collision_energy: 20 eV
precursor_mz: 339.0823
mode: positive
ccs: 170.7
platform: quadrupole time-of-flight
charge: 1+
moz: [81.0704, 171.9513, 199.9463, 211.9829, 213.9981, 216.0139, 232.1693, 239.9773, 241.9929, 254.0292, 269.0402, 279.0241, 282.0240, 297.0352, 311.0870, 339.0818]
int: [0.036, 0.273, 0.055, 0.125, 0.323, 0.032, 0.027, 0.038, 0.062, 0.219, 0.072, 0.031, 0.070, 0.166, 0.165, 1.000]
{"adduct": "[M+H]+", "neutral_mass": "338.0742", "precursor_ion": "C14H20BrN4O+", "fragments": "311.0870 C13H20BrN4+, 297.0352 C11H14BrN4O+, 282.0240 C11H13BrN3O+, 269.0402 C10H14BrN4+, 254.0292 C10H13BrN3+, 213.9981 C7H9BrN3+, 211.9829 C7H7BrN3+, 171.9513 C4H3BrN3+", "neutral_losses": "CO (carbon monoxide) to 311.0870; C3H6 (propene) to 297.0352", "formula": "C14H19BrN4O", "rdbe": "7", "groups": "amide, aniline nitrogen, pyrimidine, aryl bromide", "smiles": "Brc1cnc(NC(C)C)nc1C(=O)N(CC=C)C1CC1"}
